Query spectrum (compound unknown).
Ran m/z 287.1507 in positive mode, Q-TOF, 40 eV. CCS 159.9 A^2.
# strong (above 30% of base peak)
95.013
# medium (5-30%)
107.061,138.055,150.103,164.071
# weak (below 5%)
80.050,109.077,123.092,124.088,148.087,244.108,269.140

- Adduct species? [M+H]+
- What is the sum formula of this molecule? C15H18N4O2
- Any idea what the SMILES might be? Cc1ncc(C)nc1N1CCN(C(=O)c2ccco2)CC1
